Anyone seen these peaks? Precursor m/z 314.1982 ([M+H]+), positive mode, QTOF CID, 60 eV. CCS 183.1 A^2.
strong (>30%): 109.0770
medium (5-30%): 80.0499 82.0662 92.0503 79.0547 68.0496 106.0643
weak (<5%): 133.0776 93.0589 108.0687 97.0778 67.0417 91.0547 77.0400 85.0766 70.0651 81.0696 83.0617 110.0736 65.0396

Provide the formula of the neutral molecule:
C17H23N5O
Can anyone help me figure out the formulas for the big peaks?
109.0770 C6H9N2+; 92.0503 C6H6N+; 82.0662 C5H8N+; 80.0499 C5H6N+; 68.0496 C4H6N+
Putative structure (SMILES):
Cc1cc(C)n(CC(=O)N2CCN(Cc3ccncc3)CC2)n1
